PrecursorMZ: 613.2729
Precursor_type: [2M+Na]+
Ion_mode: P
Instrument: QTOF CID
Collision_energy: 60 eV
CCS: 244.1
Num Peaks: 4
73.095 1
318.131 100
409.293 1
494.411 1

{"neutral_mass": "295.1420", "formula": "C15H21NO5", "fragments": "318.131 C15H21NNaO5+"}
